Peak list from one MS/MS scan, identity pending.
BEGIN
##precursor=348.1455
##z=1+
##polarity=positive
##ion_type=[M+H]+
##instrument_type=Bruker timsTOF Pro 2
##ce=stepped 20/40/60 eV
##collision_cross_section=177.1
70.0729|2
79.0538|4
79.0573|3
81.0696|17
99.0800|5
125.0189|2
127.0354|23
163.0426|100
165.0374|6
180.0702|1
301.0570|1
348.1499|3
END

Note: [M+H]+ assumed; M = 348.1455 - 1.0073 = 347.1382 Da.
60 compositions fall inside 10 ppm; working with C16H23F2NO3S (+4.5 ppm; RDBE 5).
Major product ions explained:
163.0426 C6H11O3S+, loss of C10H13F2N
127.0354 C7H5F2+, loss of C9H19NO3S
99.0800 C6H11O+, loss of C10H13F2NO2S
81.0696 C6H9+, loss of C10H15F2NO3S
79.0538 C6H7+, loss of C10H17F2NO3S
For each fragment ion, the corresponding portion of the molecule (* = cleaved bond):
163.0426 *S(=O)(=O)CC1CCOCC1
127.0354 *Cc1ccc(F)c(F)c1
99.0800 *CC1CCOCC1
This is N-[4-(3,4-difluorophenyl)butan-2-yl]-1-(oxan-4-yl)methanesulfonamide (C16H23F2NO3S): CC(CCc1ccc(F)c(F)c1)NS(=O)(=O)CC1CCOCC1
